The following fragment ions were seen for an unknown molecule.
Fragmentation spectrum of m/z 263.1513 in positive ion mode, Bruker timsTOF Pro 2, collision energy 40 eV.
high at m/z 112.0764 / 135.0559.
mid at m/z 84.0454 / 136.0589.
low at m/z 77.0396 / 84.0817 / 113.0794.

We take [M+H]+, so the intact neutral weighs 263.1513 - 1.0073 = 262.1440 Da.
There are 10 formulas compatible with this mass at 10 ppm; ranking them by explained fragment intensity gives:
C10H19FN4O3 -0.4 ppm, 98%
C13H18N4O2 +4.0 ppm, 96%
C11H23N2O3P -2.3 ppm, 49%
C12H23ClN2O2 -3.0 ppm, 49%
Tied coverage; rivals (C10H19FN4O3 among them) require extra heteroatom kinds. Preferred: C13H18N4O2, +4.0 ppm, RDBE 7.
Fragment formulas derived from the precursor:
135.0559 C7H7N2O+, loss of C6H12N2O
112.0764 C6H10NO+, loss of C7H9N3O
84.0817 C5H10N+, loss of C8H9N3O2
84.0454 C4H6NO+, loss of C9H13N3O
Correct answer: CCN1CC(NC(=O)c2cc3n(n2)CCC3)CC1=O with formula C13H18N4O2
Chiral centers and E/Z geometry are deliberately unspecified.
